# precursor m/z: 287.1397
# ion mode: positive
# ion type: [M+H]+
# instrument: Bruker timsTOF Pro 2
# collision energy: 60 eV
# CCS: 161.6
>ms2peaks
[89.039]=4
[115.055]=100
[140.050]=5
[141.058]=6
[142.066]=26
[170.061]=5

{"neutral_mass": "286.1317", "precursor_ion": "C16H19N2O3+", "fragments": "170.061 C11H8NO+; 142.066 C10H8N+; 141.058 C10H7N+; 140.050 C10H6N+", "formula": "C16H18N2O3", "rdbe": "9", "groups": "carboxylic acid; amide; benzene ring; pyridine", "smiles": "CCCN(CC(=O)O)C(=O)c1cccc2ccc(C)nc12"}
